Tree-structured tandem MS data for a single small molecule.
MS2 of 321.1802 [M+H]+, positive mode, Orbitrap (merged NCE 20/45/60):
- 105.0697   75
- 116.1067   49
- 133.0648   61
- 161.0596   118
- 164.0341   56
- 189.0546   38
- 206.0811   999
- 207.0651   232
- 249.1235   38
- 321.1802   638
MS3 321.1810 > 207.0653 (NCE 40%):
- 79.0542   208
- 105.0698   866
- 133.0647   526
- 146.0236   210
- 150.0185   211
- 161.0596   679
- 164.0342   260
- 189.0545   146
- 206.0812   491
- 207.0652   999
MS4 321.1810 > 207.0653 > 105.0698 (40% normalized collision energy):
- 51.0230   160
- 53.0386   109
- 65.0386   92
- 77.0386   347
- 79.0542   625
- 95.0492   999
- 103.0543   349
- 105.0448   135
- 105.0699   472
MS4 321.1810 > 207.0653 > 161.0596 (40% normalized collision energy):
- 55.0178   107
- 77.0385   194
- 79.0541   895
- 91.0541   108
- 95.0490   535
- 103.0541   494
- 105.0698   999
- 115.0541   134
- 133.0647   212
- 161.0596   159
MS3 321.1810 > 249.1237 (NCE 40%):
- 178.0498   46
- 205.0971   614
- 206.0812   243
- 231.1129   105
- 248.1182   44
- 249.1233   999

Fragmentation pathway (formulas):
C17H25N2O4+ -(C6H14N2)-> C11H11O4+ -(C3H2O4)-> C8H9+
C17H25N2O4+ -(C6H14N2)-> C11H11O4+ -(CH2O2)-> C10H9O2+
C17H25N2O4+ -(C4H8O)-> C13H17N2O3+
FORMULA: C17H24N2O4
SMILES: CC1CCOCCN1C(=O)c1coc2c1C(=O)NCC(C)(C)C2
